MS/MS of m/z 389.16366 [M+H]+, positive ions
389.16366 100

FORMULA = C19H24N4O3S
INSTRUMENT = Orbitrap ID-X
COLLISION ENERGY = NCE 20%
